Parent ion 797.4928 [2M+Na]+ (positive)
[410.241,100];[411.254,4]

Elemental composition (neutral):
C22H33N3O3
MS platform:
Bruker timsTOF Pro 2
CE:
20 eV
Collision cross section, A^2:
289.8
